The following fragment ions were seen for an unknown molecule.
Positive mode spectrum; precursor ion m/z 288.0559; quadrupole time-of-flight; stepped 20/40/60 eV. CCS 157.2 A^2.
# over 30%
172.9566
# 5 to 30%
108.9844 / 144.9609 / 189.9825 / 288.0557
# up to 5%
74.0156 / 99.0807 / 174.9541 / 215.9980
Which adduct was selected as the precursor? [M+H]+
Exact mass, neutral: 287.0480
Give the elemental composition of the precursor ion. C13H16Cl2NO2+
Main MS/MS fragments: 172.9566 C7H3Cl2O+; 144.9609 C6H3Cl2+; 108.9844 C6H2Cl+
m/z 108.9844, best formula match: C6H2Cl+
The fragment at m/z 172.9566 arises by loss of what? C6H13NO
Composition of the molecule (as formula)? C13H15Cl2NO2
Index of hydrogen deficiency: 6
Substructures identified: amide, benzene ring, aryl chloride
SMILES: CC(NC(=O)c1c(Cl)cccc1Cl)C1CCOC1
Annotated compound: 2,6-dichloro-N-[1-(oxolan-3-yl)ethyl]benzamide
